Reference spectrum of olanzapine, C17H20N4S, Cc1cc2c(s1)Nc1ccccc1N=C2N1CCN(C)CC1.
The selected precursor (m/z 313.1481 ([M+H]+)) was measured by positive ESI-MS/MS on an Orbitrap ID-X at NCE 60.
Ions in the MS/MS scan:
282.1058(7)
256.0901(55)
241.0668(4)
239.0636(4)
227.0636(6)
224.1182(5)
223.1104(7)
222.1026(18)
213.0482(43)
212.0403(22)
198.0245(100)
195.0791(10)
186.0372(23)
180.0683(38)
179.0605(13)
169.0760(50)
85.0759(4)
84.0807(41)
58.0651(12)
42.0338(28)
